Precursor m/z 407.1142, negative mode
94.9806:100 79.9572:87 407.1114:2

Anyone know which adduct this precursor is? [M+Cl]-
Mass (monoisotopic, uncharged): 372.1447
Give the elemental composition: C19H16N8O
Looking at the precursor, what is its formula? C19H16ClN8O-
Which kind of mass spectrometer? Orbitrap ID-X, MSn scans merged into one pseudo-MS2
Energy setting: merged NCE 15/20/40/60
